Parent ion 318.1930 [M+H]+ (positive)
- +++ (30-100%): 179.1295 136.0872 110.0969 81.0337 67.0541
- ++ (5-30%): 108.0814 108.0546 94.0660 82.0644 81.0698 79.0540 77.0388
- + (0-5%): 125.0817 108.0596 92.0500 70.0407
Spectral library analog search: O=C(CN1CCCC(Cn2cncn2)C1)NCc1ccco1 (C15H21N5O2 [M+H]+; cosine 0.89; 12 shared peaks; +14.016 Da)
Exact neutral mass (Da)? 317.1852
Candidate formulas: C11H26F3N5S (-1.2 ppm), C16H23N5O2 (+1.7 ppm), C11H23F4N5O (+5.8 ppm), C11H21F2N9 (-9.7 ppm); 15 CHNOPSFCl formulas within 10 ppm
Which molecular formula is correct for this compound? C16H23N5O2
Product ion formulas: 179.1295 C9H15N4+, 136.0872 C7H10N3+, 110.0969 C7H12N+, 108.0546 C5H6N3+, 94.0660 C6H8N+, 82.0644 C5H8N+, 81.0337 C5H5O+, 67.0541 C5H7+
If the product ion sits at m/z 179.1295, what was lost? C7H9NO2
Groups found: amide, tertiary amine, piperidine, furan
Inferred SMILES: CN(Cc1ccco1)C(=O)CN1CCCC(Cn2cncn2)C1
Instrument: Bruker timsTOF Pro 2
Energy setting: 60 eV
CCS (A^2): 174.4
